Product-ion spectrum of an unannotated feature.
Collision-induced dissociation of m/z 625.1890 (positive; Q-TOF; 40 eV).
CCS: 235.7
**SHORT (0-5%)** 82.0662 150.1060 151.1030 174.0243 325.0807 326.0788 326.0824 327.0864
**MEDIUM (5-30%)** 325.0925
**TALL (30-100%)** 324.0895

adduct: [2M+Na]+
neutral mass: 301.0997
precursor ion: C28H30N10NaO2S2+
fragments: 324.0895 C14H15N5NaOS+
formula: C14H15N5OS
rdbe: 10
groups: tertiary amine; thiophene; pyrazole
smiles: CC(c1nnc(-c2cccs2)o1)N1CC(n2cccn2)C1
